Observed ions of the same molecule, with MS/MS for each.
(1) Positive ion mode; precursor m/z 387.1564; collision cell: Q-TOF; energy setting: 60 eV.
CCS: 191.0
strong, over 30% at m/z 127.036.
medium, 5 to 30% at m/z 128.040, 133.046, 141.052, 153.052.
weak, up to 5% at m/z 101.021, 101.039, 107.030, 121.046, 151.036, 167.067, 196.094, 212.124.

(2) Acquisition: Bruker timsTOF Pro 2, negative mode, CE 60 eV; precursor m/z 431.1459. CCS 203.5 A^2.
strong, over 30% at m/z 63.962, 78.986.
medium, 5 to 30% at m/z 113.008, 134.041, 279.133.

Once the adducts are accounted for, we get 386.1491 from 387.1564 as [M+H]+; 386.1477 from 431.1459 as [M+HCOO]-.
Q: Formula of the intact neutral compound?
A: C18H24F2N2O3S
Q: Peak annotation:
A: from the [M+H]+ precursor, 153.052 C9H7F2+; 141.052 C8H7F2+; 127.036 C7H5F2+
Q: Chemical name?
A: 4-[(2,6-difluorophenyl)methyl]-N-[(3S,4R)-4-methyl-1,1-dioxo-1lambda6-thiolan-3-yl]piperidine-1-carboxamide
Q: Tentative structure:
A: C1(Cc2c(F)cccc2F)CCN(C(=O)NC2CS(=O)(=O)CC2C)CC1
